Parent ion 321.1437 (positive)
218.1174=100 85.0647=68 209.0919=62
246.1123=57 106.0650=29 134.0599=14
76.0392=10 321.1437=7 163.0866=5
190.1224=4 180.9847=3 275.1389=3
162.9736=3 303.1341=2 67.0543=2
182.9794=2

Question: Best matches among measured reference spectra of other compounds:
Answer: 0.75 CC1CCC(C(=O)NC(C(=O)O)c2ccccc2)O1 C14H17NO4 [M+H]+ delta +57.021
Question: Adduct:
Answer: [M+H]+
Question: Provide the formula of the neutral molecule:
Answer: C16H20N2O5
Question: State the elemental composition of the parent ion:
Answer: C16H21N2O5+
Question: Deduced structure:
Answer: O=C(O)CNC(=O)Cc1ccc(NC(=O)C2CCCCO2)cc1
Question: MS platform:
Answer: Orbitrap ID-X
Question: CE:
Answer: NCE 20
